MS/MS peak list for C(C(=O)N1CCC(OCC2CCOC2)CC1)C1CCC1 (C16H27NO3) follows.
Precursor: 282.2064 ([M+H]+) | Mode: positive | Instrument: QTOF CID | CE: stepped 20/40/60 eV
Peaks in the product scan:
67.055;3 [C5H7+] / 69.070;4 [C5H9+] / 84.081;100 [C5H10N+] / 110.061;3 [C6H8NO+] / 180.139;29 [C11H18NO+] / 186.149;26 [C10H20NO2+] / 282.207;91 [C16H28NO3+]
Collision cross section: 164.6
